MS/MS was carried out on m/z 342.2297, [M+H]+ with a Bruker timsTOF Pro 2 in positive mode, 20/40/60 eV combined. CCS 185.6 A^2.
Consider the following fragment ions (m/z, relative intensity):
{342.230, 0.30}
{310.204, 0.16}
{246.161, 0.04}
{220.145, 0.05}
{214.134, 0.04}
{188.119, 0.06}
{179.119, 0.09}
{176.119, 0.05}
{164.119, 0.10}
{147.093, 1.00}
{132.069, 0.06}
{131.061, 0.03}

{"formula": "C19H27N5O", "groups": "methoxy; aniline nitrogen; pyrrolidine; imidazole; pyrimidine", "smiles": "COC1CC(c2nc(C)c(C)[nH]2)N(c2nc(C)nc3c2CCCC3)C1"}
